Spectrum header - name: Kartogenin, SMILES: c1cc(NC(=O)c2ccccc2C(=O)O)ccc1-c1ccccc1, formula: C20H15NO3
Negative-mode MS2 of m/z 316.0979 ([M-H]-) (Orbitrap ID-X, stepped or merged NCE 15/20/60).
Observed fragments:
intense, >30%: 272.107 [C19H14NO-] | moderate, 5-30%: 41.998 [CNO-]	316.097 [C20H14NO3-] | faint, <5%: 168.082 [C12H10N-]
